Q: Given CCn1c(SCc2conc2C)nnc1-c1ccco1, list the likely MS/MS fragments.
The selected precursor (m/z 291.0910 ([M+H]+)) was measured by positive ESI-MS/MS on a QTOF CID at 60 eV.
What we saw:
{"mass": [68.050, 80.050, 81.046, 82.053, 92.050, 93.021, 94.029, 107.061, 108.056, 108.069, 109.040, 110.048, 118.053, 119.061, 140.028, 144.057, 145.064, 166.044, 168.023, 178.044], "int": [16, 5, 12, 26, 11, 24, 100, 8, 5, 18, 9, 51, 9, 73, 40, 6, 6, 29, 46, 15]}
Collision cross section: 165.4
